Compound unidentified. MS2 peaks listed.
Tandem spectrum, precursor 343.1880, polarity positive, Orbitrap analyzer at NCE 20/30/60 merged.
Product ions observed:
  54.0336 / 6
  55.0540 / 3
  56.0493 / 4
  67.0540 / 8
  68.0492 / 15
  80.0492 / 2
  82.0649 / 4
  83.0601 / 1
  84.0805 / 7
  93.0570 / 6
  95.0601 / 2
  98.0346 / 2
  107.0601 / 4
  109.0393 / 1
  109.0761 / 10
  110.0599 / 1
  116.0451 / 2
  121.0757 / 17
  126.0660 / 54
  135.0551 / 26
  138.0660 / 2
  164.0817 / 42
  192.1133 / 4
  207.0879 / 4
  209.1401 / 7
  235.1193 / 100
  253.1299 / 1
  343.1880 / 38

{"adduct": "[M+H]+", "formula": "C17H22N6O2", "smiles": "O=C(NCc1ccncc1)N1CCC(n2nc(C3CC3)[nH]c2=O)CC1", "name": "4-(3-cyclopropyl-5-hydroxy-1H-1,2,4-triazol-1-yl)-N-[(pyridin-4-yl)methyl]piperidine-1-carboxamide"}
